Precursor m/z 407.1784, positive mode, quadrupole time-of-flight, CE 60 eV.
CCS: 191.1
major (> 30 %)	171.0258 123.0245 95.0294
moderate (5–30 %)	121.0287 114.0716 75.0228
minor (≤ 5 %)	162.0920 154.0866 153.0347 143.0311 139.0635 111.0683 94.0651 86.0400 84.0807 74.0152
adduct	[M+H]+
formula	C21H24F2N2O4
smiles	COc1cc(NC2CCCN(C(=O)c3ccccc3OC(F)F)C2)cc(OC)c1
